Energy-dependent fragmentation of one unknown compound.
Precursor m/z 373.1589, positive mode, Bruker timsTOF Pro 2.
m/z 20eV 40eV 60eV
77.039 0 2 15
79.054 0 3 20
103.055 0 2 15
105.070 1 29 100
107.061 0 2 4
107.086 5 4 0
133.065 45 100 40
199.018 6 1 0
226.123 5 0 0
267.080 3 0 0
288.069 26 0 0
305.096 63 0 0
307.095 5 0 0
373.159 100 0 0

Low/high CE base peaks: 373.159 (C20H25N2O3S+) / 105.070 (C8H9+).
1. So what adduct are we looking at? [M+H]+
2. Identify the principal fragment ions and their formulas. 305.096 C15H17N2O3S+; 288.069 C15H14NO3S+; 133.065 C9H9O+; 105.070 C8H9+; 103.055 C8H7+; 79.054 C6H7+; 77.039 C6H5+
3. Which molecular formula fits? C20H24N2O3S
4. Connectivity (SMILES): C1CCC(NS(=O)(=O)c2ccc(NC(=O)c3cc(C)ccc3C)cc2)C1
